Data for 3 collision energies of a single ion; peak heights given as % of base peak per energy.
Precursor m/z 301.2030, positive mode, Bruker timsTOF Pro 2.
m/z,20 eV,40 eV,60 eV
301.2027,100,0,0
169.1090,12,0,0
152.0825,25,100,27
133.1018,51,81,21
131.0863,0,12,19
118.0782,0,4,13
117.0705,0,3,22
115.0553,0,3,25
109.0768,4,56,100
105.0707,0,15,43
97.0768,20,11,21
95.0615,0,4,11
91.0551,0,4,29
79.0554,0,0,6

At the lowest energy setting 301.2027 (C17H25N4O+) is the base peak; at the highest, 109.0768 (C6H9N2+) is.
- Precursor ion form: [M+H]+
- Peak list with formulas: 169.1090 C7H13N4O+, 152.0825 C7H10N3O+, 133.1018 C10H13+, 131.0863 C10H11+, 118.0782 C9H10+, 117.0705 C9H9+, 115.0553 C9H7+, 109.0768 C6H9N2+
- So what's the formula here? C17H24N4O
- Deduced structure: Cc1cc(CNC(=O)NC(C)c2cccc(C)c2C)n(C)n1
